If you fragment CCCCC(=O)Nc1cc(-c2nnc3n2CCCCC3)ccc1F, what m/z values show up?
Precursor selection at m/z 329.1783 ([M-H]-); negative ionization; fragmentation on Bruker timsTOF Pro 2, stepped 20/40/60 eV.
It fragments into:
above 30% of base peak: [309.172 [C18H21N4O-]]
5-30%: [329.178 [C18H22FN4O-] 199.088 254.117 [C14H14N4O-]]
below 5%: [157.041 255.126 [C14H15N4O-]]
